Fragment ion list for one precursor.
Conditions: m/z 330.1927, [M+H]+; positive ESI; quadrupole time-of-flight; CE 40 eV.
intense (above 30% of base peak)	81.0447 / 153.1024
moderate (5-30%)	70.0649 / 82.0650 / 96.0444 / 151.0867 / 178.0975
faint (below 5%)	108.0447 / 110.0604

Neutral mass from [M+H]+: 330.1927 - 1.0073 = 329.1854 Da.
There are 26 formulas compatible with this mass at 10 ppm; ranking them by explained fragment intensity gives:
C17H23N5O2 +0.8 ppm, 100%
C12H24ClN9 +3.4 ppm, 100%
C15H22F3N5 +8.2 ppm, 100%
Coverage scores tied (C17H23N5O2, C12H24ClN9); formula set to C17H23N5O2 (+0.8 ppm, RDBE 9).
Main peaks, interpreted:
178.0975 C9H12N3O+, loss of C8H12N2O
153.1024 C8H13N2O+, loss of C9H11N3O
96.0444 C5H6NO+, loss of C12H18N4O
81.0447 C4H5N2+, loss of C13H19N3O2
70.0649 C4H8N+, loss of C13H16N4O2; pyrrolinium (proline/pyrrolidine immonium)
With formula C17H23N5O2, the structure that explains the spectrum is CN(C)Cc1cc(OC2CCN(C(=O)Cn3cccn3)C2)ccn1.
